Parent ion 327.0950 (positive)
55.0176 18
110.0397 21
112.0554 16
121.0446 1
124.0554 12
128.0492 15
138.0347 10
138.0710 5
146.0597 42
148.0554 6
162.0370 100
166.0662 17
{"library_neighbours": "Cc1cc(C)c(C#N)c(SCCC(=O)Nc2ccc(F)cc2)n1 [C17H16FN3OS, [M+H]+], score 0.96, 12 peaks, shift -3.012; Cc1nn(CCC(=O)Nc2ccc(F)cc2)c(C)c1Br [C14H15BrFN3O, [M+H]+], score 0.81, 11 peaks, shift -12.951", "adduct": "[M+H]+", "neutral_mass": "326.0889", "candidate_formulas": "C12H18Cl2F2N4 (+0.2 ppm), C11H19ClN2O7 (-1.1 ppm), C13H24ClO3PS (+1.5 ppm), C18H12F2N2O2 (+3.2 ppm), C18H15FN2OS (-3.6 ppm); 41 CHNOPSFCl formulas within 5 ppm", "formula": "C18H15FN2OS", "precursor_ion": "C18H16FN2OS+", "fragments": "166.0662 C9H9FNO+; 162.0370 C9H8NS+; 146.0597 C9H8NO+; 128.0492 C9H6N+; 124.0554 C7H7FN+; 112.0554 C6H7FN+; 110.0397 C6H5FN+; 55.0176 C3H3O+", "smiles": "O=C(CCSc1ccc2ccccc2n1)Nc1ccc(F)cc1", "instrument": "Orbitrap ID-X", "collision_energy": "NCE 60"}
